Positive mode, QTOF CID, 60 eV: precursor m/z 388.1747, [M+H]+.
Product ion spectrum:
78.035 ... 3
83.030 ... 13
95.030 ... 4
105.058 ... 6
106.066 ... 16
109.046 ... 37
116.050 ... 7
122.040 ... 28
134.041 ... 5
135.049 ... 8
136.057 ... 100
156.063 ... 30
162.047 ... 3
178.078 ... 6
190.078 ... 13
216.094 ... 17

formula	C20H20F3N5
smiles	FC(F)c1ccc(C(C)NC2CCc3nnc(-c4ccc(F)cc4)n3C2)cn1
